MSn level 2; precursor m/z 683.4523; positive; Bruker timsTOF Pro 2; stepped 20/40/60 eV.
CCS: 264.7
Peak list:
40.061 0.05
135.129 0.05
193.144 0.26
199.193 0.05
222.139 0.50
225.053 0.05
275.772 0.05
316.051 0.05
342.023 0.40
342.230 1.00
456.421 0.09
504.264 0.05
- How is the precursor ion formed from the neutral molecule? [2M+H]+
- State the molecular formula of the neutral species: C19H27N5O
- In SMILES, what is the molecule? CC(C)N1CCC(N(C)C(=O)Cc2ccc(-n3cnnc3)cc2)CC1
